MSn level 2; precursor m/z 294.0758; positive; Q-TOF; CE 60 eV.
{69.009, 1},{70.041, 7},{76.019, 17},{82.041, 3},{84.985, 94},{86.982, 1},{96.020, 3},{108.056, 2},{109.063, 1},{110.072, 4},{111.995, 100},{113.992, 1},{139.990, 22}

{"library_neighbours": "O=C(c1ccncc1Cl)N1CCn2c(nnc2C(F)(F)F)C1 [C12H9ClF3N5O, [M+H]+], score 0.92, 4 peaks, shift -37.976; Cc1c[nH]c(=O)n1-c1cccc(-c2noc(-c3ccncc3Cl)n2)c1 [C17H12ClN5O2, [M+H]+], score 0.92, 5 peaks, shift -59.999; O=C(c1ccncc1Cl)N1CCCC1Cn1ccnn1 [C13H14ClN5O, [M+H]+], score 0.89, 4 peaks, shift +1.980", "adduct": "[M+H]+", "neutral_mass": "293.0680", "formula": "C12H12ClN5O2", "smiles": "O=C(NC1CCOC1c1ncn[nH]1)c1ccncc1Cl"}
